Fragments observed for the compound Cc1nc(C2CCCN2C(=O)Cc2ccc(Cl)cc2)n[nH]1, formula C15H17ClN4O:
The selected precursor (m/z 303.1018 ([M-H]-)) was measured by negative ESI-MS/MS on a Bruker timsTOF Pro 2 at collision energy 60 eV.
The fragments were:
mz[107.036]=100 C4H3N4-
mz[123.068]=97 C5H7N4-
mz[151.100]=91
mz[82.041]=56 C3H4N3-
mz[149.084]=13
mz[96.057]=13 C4H6N3-
mz[122.071]=10 C6H8N3-
mz[121.064]=6
mz[95.048]=5
mz[122.074]=4
mz[134.072]=3 C7H8N3-
mz[150.995]=3 C8H4ClO-
CCS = 173.0
